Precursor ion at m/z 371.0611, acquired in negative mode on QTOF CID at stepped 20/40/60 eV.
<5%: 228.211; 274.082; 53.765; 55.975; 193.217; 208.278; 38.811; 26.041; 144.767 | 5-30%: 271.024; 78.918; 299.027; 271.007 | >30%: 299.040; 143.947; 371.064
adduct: [M-H]-
formula: C15H21BrN2O4
rdbe: 6
groups: carboxylic acid, amide, aryl bromide
smiles: CCn1cc(Br)cc1C(=O)N(CCC(=O)O)CC1CCCO1
